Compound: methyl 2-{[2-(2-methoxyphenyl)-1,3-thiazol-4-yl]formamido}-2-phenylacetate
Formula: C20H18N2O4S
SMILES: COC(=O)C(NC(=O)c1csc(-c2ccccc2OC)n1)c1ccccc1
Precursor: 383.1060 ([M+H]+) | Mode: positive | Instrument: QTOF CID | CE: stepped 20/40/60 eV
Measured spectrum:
77.039 0.08 = C6H5+
91.054 0.18 = C7H7+
119.049 0.06 = C8H7O+
121.065 0.44 = C8H9O+
133.053 0.06 = C8H7NO+
137.006 0.08
146.061 0.10 = C9H8NO+
149.060 0.20 = C9H9O2+
175.009 0.08 = C9H5NOS+
190.033 0.19 = C10H8NOS+
203.004 0.06 = C10H5NO2S+
218.028 1.00 = C11H8NO2S+
220.025 0.06
323.085 0.43 = C18H15N2O2S+
338.085 0.07
383.106 0.42 = C20H19N2O4S+
Collision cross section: 194.2
